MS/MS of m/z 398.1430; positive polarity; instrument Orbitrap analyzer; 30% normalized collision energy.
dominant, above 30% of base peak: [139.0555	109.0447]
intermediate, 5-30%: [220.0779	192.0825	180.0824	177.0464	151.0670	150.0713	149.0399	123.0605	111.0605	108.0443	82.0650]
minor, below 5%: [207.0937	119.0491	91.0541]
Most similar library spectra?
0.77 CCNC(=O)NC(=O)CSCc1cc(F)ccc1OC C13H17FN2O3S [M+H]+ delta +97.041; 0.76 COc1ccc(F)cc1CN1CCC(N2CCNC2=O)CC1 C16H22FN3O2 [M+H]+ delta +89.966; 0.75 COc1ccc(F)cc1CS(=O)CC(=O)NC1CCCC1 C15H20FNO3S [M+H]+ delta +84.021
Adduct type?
[M+H]+
Provide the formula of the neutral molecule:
C20H17F2N5O2
Give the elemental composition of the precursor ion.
C20H18F2N5O2+
Product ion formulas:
177.0464 C9H6FN2O+; 151.0670 C8H8FN2+; 139.0555 C8H8FO+; 123.0605 C8H8F+; 119.0491 C8H7O+; 111.0605 C7H8F+; 109.0447 C7H6F+; 91.0541 C7H7+
Predicted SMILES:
Cc1c(-c2nc(Cc3cccc(F)c3)no2)nnn1CCOc1ccc(F)cc1
